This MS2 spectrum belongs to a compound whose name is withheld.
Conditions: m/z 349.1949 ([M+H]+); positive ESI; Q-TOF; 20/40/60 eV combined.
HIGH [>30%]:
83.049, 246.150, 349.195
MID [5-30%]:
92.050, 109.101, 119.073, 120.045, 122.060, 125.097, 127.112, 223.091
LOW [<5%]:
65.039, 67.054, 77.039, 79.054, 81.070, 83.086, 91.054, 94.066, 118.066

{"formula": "C19H28N2O2S", "groups": "amide, aniline nitrogen, thioether, benzene ring", "smiles": "CC(CC1CCOCC1)Nc1cccc(C(=O)N2CCSCC2)c1"}
